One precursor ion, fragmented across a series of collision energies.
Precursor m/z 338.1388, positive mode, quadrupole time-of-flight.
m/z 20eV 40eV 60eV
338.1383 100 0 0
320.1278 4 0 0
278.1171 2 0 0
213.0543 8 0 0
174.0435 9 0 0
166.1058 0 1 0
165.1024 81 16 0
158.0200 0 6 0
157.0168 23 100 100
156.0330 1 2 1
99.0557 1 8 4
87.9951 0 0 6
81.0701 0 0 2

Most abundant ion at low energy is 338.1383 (C15H21ClN5O2+); at high energy it is 157.0168 (C6H6ClN2O+).
Q: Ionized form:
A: [M+H]+
Q: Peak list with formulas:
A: 165.1024 C9H13N2O+, 157.0168 C6H6ClN2O+
Q: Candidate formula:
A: C15H20ClN5O2
Q: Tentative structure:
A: Cc1nnc(CC2CCC(NC(=O)c3nn(C)c(C)c3Cl)C2)o1
